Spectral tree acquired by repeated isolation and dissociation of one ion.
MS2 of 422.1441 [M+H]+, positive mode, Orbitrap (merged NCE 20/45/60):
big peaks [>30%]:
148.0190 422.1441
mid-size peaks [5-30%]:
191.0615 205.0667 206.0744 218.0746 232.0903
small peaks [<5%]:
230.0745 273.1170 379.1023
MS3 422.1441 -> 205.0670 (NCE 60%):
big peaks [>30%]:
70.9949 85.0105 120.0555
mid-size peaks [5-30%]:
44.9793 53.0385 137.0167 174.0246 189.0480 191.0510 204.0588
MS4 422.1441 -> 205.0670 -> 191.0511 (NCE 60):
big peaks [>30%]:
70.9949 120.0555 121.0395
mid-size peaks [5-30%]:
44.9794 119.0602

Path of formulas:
C22H21FN5OS+ -(C12H10FN2O)-> C10H11N3S+ -(CH2)-> C9H9N3S+
Question: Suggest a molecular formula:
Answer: C22H20FN5OS
Question: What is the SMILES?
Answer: CCc1csc(-c2ccc(N3CCN(C(=O)c4ccc(C#N)cc4F)CC3)nc2)n1
Question: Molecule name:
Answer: 4-({4-[5-(4-ETHYL-1,3-THIAZOL-2-YL)-2-PYRIDYL]PIPERAZINO}CARBONYL)-3-FLUOROBENZONITRILE
